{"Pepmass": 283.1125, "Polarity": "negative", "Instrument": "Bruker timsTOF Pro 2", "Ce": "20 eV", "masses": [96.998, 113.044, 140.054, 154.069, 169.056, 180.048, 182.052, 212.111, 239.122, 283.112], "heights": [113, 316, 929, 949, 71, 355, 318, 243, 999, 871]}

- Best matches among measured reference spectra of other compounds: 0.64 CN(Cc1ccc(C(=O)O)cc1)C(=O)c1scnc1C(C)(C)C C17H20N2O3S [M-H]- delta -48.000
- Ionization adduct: [M-H]-
- Possible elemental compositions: C13H20N2O3S (+1.1 ppm), C13H18ClFN4 (-2.2 ppm), C9H19F2N4O2P (-5.6 ppm), C13H23ClF2S (+7.3 ppm), C13H20F4S (-8.5 ppm); 31 CHNOPSFCl formulas within 10 ppm
- Give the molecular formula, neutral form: C13H20N2O3S
- Top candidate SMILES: CCCN(CC(=O)O)C(=O)c1scnc1C(C)(C)C
